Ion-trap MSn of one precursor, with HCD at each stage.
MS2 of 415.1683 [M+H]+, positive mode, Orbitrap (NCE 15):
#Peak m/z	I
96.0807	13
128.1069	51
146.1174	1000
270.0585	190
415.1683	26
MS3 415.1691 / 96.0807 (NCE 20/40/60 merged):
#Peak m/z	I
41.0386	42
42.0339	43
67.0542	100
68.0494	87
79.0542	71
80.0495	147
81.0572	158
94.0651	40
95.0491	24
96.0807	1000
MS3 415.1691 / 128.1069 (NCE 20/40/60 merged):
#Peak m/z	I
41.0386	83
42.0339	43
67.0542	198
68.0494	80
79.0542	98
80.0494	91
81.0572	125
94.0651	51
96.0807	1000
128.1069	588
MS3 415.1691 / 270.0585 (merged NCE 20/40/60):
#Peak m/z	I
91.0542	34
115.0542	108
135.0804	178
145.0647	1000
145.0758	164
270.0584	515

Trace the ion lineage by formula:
C22H27N2O4S+, minus C16H17NO4S gives C6H10N+
C22H27N2O4S+, minus C15H13NO3S gives C7H14NO+
C22H27N2O4S+, minus C7H15NO2 gives C15H12NO2S+
Formula: C22H26N2O4S
Smiles: COCC1(O)CCN(C(=O)c2ccsc2NC(=O)c2ccc3c(c2)CCC3)CC1
